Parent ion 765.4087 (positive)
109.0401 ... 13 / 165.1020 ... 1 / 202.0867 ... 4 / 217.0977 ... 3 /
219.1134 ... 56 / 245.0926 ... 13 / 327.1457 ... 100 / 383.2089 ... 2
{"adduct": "[2M+H]+", "neutral_mass": "382.2005", "formula": "C21H26N4O3", "fragments": "327.1457 C17H19N4O3+; 245.0926 C13H13N2O3+; 219.1134 C12H15N2O2+; 202.0867 C12H12NO2+; 109.0401 C5H5N2O+", "name": "3-[2-(1-tert-butyl-5-methyl-1H-pyrazole-4-carbonyl)-1,2,3,4-tetrahydroisoquinolin-5-yl]-1,3-oxazolidin-2-one", "smiles": "Cc1c(C(=O)N2CCc3c(cccc3N3CCOC3=O)C2)cnn1C(C)(C)C", "instrument": "Bruker timsTOF Pro 2", "collision_energy": "60 eV", "ccs": "269.9"}
